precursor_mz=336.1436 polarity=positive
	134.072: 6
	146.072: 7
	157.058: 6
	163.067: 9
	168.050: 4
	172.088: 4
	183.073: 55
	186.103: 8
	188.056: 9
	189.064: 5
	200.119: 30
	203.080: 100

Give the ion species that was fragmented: [M+H]+. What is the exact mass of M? 335.1358. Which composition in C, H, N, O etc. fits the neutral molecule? C16H16F3N5. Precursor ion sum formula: C16H17F3N5+. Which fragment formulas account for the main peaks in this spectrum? 203.080 C9H10F3N2+; 200.119 C12H14N3+; 183.073 C9H9F2N2+. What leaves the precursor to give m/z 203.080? C7H7N3. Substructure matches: nitrile, pyridine, piperidine, imidazole, trifluoromethyl. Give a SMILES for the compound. Cc1ccnc(N2CCCC(c3ncc(C(F)(F)F)[nH]3)C2)c1C#N. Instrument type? Bruker timsTOF Pro 2. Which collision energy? 40 eV. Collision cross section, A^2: 170.7.
